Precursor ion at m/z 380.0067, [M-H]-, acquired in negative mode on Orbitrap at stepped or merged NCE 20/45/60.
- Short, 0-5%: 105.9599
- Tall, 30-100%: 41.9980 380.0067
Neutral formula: C16H12FNO5S2. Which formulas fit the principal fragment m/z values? 41.9980 CNO-. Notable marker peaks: 41.9980 = cyanate. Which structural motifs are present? lactam; sulfone; sulfonamide; benzene ring; aryl fluoride. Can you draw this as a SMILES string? CS(=O)(=O)c1ccc(C2=C(c3ccc(F)cc3)C(=O)NS2(=O)=O)cc1.
